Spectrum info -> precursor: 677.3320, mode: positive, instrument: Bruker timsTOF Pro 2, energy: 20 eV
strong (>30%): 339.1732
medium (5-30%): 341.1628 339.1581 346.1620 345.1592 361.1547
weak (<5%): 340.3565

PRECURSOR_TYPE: [2M+H]+
What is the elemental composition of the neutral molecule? C20H22N2O3
